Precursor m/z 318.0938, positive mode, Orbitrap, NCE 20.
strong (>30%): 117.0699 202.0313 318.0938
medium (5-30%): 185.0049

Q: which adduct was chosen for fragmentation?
[M+H]+
MolecularFormula:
C17H13F2NO3
Assigned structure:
O=C(NC1Cc2ccccc2C1)c1ccc2c(c1)OC(F)(F)O2
